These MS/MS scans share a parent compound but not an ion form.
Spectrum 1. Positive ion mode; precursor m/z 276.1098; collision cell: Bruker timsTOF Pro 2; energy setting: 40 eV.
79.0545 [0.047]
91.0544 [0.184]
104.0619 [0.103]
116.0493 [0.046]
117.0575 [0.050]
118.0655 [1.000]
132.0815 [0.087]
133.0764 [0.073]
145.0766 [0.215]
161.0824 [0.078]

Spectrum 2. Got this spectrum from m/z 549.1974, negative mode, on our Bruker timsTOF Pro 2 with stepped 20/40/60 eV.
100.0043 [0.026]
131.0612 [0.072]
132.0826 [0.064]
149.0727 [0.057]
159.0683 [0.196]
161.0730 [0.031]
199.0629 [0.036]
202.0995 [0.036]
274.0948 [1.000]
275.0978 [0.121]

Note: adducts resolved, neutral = 275.1025 from 276.1098 as [M+H]+; 275.1023 from 549.1974 as [2M-H]-.
What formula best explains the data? C12H13N5O3. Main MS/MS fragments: from the [2M-H]- precursor, 274.0948 C12H12N5O3-; 199.0629 C10H7N4O-; 159.0683 C8H7N4-. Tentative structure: OC(=O)CNC(=O)Cn1nnc(-c2ccc(C)cc2)n1.
